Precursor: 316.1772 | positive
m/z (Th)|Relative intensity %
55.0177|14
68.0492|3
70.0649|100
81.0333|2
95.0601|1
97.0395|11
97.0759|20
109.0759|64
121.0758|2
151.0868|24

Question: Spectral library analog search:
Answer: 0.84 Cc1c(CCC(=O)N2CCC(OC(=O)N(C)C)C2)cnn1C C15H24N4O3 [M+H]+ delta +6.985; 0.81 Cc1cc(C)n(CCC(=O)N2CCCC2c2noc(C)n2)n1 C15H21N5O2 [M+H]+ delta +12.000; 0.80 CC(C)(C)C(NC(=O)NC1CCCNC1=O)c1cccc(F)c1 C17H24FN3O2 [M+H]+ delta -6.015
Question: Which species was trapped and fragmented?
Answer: [M+H]+
Question: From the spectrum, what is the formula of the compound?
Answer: C16H21N5O2
Question: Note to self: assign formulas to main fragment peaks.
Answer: 151.0868 C8H11N2O+; 109.0759 C6H9N2+; 70.0649 C4H8N+
Question: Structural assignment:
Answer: Cc1n[nH]c(C)c1CCC(=O)N1CCC(Oc2cccnn2)C1
Question: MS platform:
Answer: Orbitrap ID-X
Question: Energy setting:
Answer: 60% (normalized)
